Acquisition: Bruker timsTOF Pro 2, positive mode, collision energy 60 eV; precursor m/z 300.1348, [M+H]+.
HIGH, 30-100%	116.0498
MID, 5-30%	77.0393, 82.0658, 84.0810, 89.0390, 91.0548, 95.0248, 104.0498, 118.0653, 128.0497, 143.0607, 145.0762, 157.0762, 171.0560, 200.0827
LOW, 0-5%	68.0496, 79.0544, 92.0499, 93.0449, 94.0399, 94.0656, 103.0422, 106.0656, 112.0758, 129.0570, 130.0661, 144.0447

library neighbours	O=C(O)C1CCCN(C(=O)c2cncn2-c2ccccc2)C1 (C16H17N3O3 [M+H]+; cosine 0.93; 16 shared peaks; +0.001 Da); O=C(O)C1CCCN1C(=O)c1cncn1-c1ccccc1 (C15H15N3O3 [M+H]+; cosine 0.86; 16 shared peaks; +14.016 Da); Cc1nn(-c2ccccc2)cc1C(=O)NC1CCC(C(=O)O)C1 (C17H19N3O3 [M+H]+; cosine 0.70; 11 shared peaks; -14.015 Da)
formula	C16H17N3O3
fragments	171.0560 C10H7N2O+; 145.0762 C9H9N2+; 143.0607 C9H7N2+; 84.0810 C5H10N+; 77.0393 C6H5+
diagnostic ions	77.0393 = phenyl
smiles	CC1(C(=O)O)CCN(C(=O)c2cncn2-c2ccccc2)C1
